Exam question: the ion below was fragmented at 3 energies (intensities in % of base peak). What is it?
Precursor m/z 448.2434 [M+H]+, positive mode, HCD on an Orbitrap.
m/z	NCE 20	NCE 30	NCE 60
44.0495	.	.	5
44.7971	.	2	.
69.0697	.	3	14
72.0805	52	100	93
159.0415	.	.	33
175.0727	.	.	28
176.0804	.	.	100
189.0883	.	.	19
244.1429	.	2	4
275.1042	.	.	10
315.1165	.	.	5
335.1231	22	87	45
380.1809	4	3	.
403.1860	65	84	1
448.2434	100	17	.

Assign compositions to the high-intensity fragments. 403.1860 C20H22F3N6+, 335.1231 C15H14F3N6+, 72.0805 C4H10N+, 69.0697 C5H9+
Predicted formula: C22H28F3N7
Proposed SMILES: CN(C)CCNc1nc(NCc2cccc(C(F)(F)F)c2)c2ncn(C(C)C3CC3)c2n1
